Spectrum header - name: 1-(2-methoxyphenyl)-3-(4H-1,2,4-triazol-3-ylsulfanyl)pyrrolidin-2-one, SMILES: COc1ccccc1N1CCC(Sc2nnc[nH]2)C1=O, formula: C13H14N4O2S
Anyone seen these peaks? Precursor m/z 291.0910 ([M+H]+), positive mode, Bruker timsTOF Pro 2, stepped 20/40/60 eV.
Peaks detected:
mz	136.077	222.059	291.092	121.053	120.045	162.092	160.076	130.066
INTENSITY	100	89	75	53	51	9	9	8
assignment	C8H10NO+	C11H12NO2S+	C13H15N4O2S+	-	C7H6NO+	C10H12NO+	C10H10NO+	C9H8N+
Ion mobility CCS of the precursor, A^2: 164.3
